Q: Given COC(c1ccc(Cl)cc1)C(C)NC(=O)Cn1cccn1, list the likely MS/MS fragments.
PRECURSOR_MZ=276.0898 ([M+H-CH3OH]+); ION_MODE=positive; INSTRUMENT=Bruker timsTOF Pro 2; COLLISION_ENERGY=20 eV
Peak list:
+++ [over 30%] | 81.0451 [C4H5N2+]; 168.0580 [C9H11ClN+]; 180.0582 [C10H11ClN+]; 276.0904 [C14H15ClN3O+]
++ [5 to 30%] | 109.0403 [C5H5N2O+]; 139.0311 [C8H8Cl+]; 151.0318 [C9H8Cl+]; 190.0427 [C11H9ClN+]; 258.0801 [C14H13ClN3+]
CCS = 163.3
